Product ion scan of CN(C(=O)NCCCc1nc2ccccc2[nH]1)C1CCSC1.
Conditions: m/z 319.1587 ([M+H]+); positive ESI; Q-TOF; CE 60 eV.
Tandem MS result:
m/z | RelativeIntensity
85.011 | 2
87.026 | 19
92.049 | 16
104.049 | 4
118.053 | 5
119.061 | 12
131.061 | 42
132.068 | 23
144.069 | 2
145.076 | 14
157.077 | 2
158.084 | 4
159.092 | 100
202.098 | 8
